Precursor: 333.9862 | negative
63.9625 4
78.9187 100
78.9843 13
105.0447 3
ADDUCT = [M-H]-
FORMULA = C10H14BrN3O3S
FRAGMENTS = 78.9843 CH3O2S-, 78.9187 Br-, 63.9625 O2S-
GROUPS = amide, sulfonamide, pyridine, aryl bromide
SMILES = Cc1ccnc(NC(=O)CN(C)S(C)(=O)=O)c1Br
INSTRUMENT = Bruker timsTOF Pro 2
COLLISION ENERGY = 40 eV
CCS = 164.2
